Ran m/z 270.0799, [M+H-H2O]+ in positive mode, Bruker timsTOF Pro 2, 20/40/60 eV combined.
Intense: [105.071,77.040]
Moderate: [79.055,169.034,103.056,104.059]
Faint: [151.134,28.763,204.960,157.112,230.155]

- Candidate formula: C12H17NO5S
- Can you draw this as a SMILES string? CCc1ccccc1S(=O)(=O)NC(CCO)C(=O)O
